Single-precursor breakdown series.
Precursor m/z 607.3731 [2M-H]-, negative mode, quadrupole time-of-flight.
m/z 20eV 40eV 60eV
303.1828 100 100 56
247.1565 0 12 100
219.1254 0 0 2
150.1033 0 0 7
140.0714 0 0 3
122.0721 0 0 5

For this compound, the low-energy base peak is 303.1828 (C16H23N4O2-) and the high-energy base peak is 247.1565 (C13H19N4O-).
- Which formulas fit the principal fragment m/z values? 303.1828 C16H23N4O2-; 247.1565 C13H19N4O-
- Based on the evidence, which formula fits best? C16H24N4O2
- SMILES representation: CCC(=O)N1CCC(C(=O)Nc2cc(C3CC3)n(CC)n2)C1
